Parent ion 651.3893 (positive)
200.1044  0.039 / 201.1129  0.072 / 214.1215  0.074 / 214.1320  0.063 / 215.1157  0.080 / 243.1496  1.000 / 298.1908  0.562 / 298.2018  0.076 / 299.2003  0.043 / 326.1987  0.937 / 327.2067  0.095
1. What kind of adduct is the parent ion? [2M+H]+
2. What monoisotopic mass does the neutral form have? 325.1903
3. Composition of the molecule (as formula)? C18H23N5O
4. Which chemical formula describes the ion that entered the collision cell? C36H47N10O2+
5. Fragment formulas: 326.1987 C18H24N5O+; 298.2018 C17H24N5+; 243.1496 C15H19N2O+; 214.1215 C14H16NO+
6. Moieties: methoxy, tertiary amine, benzene ring, indole, piperidine
7. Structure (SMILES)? COc1ccc2[nH]cc(C3CCN(Cc4cnnn4C)CC3)c2c1
8. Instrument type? Bruker timsTOF Pro 2
9. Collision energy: 40 eV
10. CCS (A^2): 258.2
